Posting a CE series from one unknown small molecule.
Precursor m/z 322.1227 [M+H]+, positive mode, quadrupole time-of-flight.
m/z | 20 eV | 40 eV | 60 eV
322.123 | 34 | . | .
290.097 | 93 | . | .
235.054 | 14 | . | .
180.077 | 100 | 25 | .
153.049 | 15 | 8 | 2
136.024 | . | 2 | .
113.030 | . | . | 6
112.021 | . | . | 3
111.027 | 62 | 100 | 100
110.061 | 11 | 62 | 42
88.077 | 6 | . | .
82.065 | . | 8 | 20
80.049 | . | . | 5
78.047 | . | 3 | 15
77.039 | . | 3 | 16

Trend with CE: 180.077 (C8H10N3O2+) dominant early, 111.027 (C6H7S+) dominant late.
FORMULA	C15H19N3O3S
SMILES	COCCN1CC(c2nc(Cc3ccc(C)s3)no2)CC1=O
